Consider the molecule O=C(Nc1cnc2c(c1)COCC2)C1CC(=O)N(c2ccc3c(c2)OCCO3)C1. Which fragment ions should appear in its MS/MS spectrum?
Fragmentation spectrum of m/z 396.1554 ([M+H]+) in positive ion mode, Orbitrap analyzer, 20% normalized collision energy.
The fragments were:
+++ (> 30 %) at m/z 233.092,396.155.
++ (5–30 %) at m/z 164.071,205.097.
+ (≤ 5 %) at m/z 178.122,245.092.
